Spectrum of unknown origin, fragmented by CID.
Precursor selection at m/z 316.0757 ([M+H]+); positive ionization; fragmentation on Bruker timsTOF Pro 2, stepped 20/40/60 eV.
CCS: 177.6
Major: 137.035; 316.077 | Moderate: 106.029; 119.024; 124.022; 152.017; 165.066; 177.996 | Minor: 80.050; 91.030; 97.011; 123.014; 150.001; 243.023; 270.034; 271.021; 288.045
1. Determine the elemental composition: C15H13N3O3S
2. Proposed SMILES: CCn1cc(NC(=O)c2csc(-c3ccco3)n2)ccc1=O
